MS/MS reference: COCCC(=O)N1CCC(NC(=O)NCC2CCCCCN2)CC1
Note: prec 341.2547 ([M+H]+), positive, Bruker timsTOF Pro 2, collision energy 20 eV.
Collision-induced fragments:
341.2551 999 C17H33N4O3+
187.1449 394 C9H19N2O2+
155.1187 583 C8H15N2O+
129.1391 495 C7H17N2+
112.1125 71 C7H14N+
CCS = 174.7
